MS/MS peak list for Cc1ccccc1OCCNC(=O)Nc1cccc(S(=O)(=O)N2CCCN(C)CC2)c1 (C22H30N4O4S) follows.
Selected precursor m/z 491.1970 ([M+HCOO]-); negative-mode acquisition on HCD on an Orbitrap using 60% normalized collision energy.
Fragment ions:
(41.9981 5)[CNO-] (91.0424 4)[C6H5N-] (107.0498 100)[C7H7O-] (155.0042 14) (177.0698 6)[C6H13N2O2S-] (268.1122 14)[C12H18N3O2S-] (293.1075 12)[C13H17N4O2S-]
